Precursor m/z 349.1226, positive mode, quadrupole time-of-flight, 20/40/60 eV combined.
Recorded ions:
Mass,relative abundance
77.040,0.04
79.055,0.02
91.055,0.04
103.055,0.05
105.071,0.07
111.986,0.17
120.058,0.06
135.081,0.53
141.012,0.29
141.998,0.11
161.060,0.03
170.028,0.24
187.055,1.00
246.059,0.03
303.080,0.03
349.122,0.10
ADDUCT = [M+H]+
FORMULA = C17H20N2O4S
GROUPS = ester; amide; methoxy; benzene ring; thiazole
NAME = ethyl 2-{[2-(3-methoxy-4-methylphenyl)acetamido]methyl}-1,3-thiazole-4-carboxylate
SMILES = c1c(CC(=O)NCc2nc(C(=O)OCC)cs2)ccc(C)c1OC
